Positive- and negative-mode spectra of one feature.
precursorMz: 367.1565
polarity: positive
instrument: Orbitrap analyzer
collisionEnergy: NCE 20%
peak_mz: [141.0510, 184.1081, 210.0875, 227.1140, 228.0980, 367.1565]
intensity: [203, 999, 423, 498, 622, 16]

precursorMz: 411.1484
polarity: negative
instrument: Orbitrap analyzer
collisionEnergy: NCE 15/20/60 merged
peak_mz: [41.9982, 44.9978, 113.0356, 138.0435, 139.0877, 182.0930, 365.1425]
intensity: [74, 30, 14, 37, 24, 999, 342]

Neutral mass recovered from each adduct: 366.1492 from 367.1565 as [M+H]+; 366.1502 from 411.1484 as [M+HCOO]-.
Neutral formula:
C17H20F2N4O3
Annotate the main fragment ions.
from the [M+HCOO]- precursor, 365.1425 C17H19F2N4O3-; 182.0930 C8H12N3O2-; 138.0435 C6H6N2O2-; 41.9982 CNO-
SMILES:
CC(NC(=O)N1CCC2(CC1)NC(=O)N(C)C2=O)c1cccc(F)c1F
